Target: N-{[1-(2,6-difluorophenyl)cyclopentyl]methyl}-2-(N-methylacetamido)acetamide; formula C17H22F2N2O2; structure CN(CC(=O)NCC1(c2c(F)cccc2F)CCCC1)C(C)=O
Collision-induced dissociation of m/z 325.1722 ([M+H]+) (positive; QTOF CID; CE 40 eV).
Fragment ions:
86.0601(1000) <C4H8NO+>
114.0553(824) <C5H8NO2+>
127.0356(203) <C7H5F2+>
153.0517(106) <C9H7F2+>
195.0993(78) <C12H13F2+>
212.1242(40) <C12H16F2N+>
